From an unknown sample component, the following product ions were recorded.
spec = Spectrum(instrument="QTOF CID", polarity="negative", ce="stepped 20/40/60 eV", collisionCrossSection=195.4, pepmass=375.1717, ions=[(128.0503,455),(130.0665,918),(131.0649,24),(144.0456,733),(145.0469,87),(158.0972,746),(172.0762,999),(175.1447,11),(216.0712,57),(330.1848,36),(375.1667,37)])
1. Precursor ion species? [M-H]-
2. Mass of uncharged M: 376.1787
3. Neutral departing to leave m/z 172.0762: C12H13NO2
4. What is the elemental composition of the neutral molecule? C23H24N2O3
5. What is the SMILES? O=C(C1CCCN1C(=O)c1ccccc1O)N1CC2(CCC2)c2ccccc21
